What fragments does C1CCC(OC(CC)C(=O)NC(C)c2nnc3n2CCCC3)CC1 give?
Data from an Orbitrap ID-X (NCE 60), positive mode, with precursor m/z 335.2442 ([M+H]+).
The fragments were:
BIG PEAKS: 124.0868 / 150.1025 | MID-SIZE PEAKS: 55.0540 / 83.0852 / 151.1103 / 207.1602
